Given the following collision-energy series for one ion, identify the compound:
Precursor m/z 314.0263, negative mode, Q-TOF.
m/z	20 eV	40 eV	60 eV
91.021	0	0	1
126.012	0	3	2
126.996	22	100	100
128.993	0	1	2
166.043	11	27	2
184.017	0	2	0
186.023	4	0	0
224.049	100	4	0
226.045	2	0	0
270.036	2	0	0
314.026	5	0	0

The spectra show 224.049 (C11H11ClNO2-) as the strongest signal at low energy, with 126.996 (C6H4ClO-) taking its place at high energy.
1. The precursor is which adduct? [M-H]-
2. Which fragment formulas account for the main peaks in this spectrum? 224.049 C11H11ClNO2-, 166.043 C9H9ClN-, 126.996 C6H4ClO-
3. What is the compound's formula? C13H14ClNO4S
4. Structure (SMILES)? O=C(COc1ccc(Cl)cc1)NC1(C(=O)O)CCSC1
5. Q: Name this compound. 3-[2-(4-chlorophenoxy)acetamido]thiolane-3-carboxylic acid
